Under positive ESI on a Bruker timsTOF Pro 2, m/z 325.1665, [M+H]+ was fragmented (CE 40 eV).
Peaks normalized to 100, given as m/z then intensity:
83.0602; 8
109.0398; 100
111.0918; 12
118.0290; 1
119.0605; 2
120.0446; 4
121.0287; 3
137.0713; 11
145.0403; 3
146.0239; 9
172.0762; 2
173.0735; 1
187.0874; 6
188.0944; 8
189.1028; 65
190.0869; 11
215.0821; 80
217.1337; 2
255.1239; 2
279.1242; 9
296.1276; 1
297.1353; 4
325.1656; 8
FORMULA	C18H20N4O2
SMILES	CCn1nc(C)cc1C(=O)Nc1ccc(-c2nc(C)c(C)o2)cc1
NAME	N-[4-(4,5-dimethyl-1,3-oxazol-2-yl)phenyl]-1-ethyl-3-methyl-1H-pyrazole-5-carboxamide
